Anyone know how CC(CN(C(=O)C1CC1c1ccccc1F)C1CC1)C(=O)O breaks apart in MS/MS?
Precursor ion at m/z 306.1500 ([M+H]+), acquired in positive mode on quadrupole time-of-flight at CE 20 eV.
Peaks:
mz,intensity,formula
306.1511,3,C17H21FNO3+
288.1409,27,C17H19FNO2+
232.1144,11,C14H15FNO+
163.0562,100,C10H8FO+
145.0454,6,C10H6F+
144.1026,39,C7H14NO2+
135.0608,7,C9H8F+
126.0919,17,C7H12NO+
